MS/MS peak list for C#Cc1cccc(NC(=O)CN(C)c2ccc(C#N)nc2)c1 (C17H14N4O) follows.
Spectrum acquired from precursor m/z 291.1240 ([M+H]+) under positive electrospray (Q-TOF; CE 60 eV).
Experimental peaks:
Product m/z	Abund	Ion
77.0262	15	C5H3N+
78.0342	23	C5H4N+
92.0499	14	C6H6N+
103.0296	24	C6H3N2+
104.0374	49	C6H4N2+
105.0449	50	C6H5N2+
118.0531	28	C7H6N2+
119.0609	34	C7H7N2+
130.0403	17	C7H4N3+
131.0486	15
132.0563	100	C7H6N3+
146.0718	32	C8H8N3+
